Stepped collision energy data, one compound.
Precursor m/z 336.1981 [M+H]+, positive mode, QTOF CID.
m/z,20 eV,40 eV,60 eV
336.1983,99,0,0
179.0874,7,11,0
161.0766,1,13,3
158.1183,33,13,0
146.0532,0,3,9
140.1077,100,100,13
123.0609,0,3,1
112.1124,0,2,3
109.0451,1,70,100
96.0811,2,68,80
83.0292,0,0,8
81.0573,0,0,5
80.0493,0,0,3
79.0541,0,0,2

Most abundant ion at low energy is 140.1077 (C8H14NO+); at high energy it is 109.0451 (C7H6F+).
{"fragments": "179.0874 C11H12FO+; 161.0766 C11H10F+; 158.1183 C8H16NO2+; 140.1077 C8H14NO+; 109.0451 C7H6F+; 96.0811 C6H10N+", "formula": "C19H26FNO3", "smiles": "CC(CC(=O)N1CCCC(CCC(=O)O)C1)Cc1cccc(F)c1"}
